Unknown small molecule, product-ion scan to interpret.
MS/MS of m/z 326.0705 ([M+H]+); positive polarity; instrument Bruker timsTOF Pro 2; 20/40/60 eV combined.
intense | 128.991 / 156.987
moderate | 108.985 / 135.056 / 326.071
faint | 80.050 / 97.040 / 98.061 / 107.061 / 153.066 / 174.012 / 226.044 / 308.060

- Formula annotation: C14H13ClFN3O3
- Molecular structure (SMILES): O=C(NC1COCC1Oc1cn[nH]c1)c1cccc(F)c1Cl
